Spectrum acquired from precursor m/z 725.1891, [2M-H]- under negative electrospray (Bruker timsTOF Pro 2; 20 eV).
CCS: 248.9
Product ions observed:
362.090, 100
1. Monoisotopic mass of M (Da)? 363.0986
2. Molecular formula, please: C17H18ClN3O4
3. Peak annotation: 362.090 C17H17ClN3O4-
